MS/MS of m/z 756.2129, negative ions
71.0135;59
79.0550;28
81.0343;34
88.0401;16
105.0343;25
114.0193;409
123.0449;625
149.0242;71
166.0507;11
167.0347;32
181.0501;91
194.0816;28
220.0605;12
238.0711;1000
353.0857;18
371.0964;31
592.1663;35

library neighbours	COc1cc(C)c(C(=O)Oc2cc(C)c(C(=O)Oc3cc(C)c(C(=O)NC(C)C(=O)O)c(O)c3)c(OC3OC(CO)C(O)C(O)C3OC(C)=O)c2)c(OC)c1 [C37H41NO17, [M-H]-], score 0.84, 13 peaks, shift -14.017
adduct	[M-H]-
formula	C36H39NO17
fragments	238.0711 C11H12NO5-; 123.0449 C7H7O2-; 114.0193 C4H4NO3-
class	Tannins / Hydrolyzable tannins
groups	carboxylic acid; ester; amide; phenol; alcohol; methoxy; glycoside
smiles	COc1cc(C)c(C(=O)Oc2cc(C)c(C(=O)Oc3cc(C)c(C(=O)NC(C)C(=O)O)c(O)c3)c(OC3OC(CO)C(O)C(O)C3OC(C)=O)c2)c(O)c1
name	Amidepsine I
instrument	Orbitrap ID-X
collision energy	merged NCE 20/30/60
